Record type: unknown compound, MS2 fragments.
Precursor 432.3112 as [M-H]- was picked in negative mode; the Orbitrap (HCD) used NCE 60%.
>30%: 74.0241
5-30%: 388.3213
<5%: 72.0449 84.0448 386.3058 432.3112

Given [M-H]-, one obtains M = 432.3112 + 1.0073 = 433.3185 Da.
Elemental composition C26H43NO4 (-1.7 ppm, RDBE 6), picked from 12 formulas within 5 ppm.
Formulas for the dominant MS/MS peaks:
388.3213 C25H42NO2-, loss of carbon dioxide (CO2)
74.0241 C2H4NO2-, loss of C24H38O2; glycinate
Annotated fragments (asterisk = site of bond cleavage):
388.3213 *CNC(=O)CCC(C)C1CCC2C3CCC4CC(O)CCC4(C)C3CCC12C
74.0241 *NCC(=O)O
Best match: Glycolithocholic acid (C26H43NO4), SMILES CC(CCC(=O)NCC(=O)O)C1CCC2C3CCC4CC(O)CCC4(C)C3CCC12C
npclassifier: Terpenoids; Steroids; Cholane steroids
The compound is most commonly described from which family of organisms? Hominidae
